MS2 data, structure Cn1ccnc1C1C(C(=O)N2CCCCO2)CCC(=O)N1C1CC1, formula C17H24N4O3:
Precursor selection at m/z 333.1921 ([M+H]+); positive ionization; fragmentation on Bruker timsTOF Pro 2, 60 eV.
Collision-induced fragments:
82.0301:7% 82.0659:4% 83.0619:7% 95.0615:8% 107.0615:5% 110.0610:9% 118.0534:8% 119.0613:5% 120.0694:6% 121.0762:7% 132.0686:5% 133.0768:100% 135.0559:6% 135.0923:8% 161.0716:25% 189.0665:5%
CCS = 176.6
